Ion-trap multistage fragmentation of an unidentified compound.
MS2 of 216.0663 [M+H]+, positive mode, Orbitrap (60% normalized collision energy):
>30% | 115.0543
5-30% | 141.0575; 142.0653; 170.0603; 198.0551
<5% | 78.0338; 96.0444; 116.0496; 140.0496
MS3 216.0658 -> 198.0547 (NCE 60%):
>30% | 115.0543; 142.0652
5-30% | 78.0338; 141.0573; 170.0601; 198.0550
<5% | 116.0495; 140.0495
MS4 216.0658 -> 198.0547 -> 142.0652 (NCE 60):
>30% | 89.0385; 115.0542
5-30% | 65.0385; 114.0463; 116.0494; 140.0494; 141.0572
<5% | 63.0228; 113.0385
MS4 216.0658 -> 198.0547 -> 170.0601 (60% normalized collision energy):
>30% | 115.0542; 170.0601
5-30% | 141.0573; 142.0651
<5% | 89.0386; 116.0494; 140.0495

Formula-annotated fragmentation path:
C12H10NO3+ -(H2O)-> C12H8NO2+ -(C2O2)-> C10H8N+
C12H10NO3+ -(H2O)-> C12H8NO2+ -(CO)-> C11H8NO+
Formula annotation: C12H9NO3. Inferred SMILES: O=C(O)c1ncccc1Oc1ccccc1.
